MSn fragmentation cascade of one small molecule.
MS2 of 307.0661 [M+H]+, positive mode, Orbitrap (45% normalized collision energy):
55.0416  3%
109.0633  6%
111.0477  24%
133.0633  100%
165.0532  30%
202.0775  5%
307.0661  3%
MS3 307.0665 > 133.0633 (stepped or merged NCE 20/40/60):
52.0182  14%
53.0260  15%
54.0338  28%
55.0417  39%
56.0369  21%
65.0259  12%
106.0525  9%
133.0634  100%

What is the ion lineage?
C13H12FN4O2S+ -(C6H5FNO2S)-> C7H7N3+
Formula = C13H11FN4O2S
Smiles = Cc1nnc2ccc(S(=O)(=O)Nc3ccc(F)cc3)cn12
